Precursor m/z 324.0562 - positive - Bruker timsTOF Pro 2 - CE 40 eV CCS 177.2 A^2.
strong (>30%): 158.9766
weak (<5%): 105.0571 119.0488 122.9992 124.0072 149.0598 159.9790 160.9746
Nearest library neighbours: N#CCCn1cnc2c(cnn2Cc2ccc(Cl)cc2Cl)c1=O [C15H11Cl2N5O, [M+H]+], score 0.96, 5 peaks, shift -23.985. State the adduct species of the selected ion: [M+H]+. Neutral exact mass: 323.0480. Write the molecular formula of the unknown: C16H15Cl2NO2. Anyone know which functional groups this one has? amide, methoxy, benzene ring, aryl chloride. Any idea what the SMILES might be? COCc1cccc(C(=O)NCc2ccc(Cl)cc2Cl)c1.
